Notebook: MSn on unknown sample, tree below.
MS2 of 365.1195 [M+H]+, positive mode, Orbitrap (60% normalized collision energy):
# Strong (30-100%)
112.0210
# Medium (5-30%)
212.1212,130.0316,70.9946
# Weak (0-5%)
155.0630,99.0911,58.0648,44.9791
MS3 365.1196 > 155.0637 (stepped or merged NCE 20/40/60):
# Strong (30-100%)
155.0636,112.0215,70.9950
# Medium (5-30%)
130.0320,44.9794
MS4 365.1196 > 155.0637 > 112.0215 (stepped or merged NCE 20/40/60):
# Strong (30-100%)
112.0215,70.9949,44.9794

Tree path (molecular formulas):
C17H22ClN4OS+ -(C10H11ClN2O)-> C7H11N2S+ -(C2H5N)-> C5H6NS+
Question: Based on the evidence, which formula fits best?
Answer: C17H21ClN4OS
Question: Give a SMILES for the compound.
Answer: Cc1nc(CN2CCCN(C(=O)Nc3cccc(Cl)c3)CC2)cs1
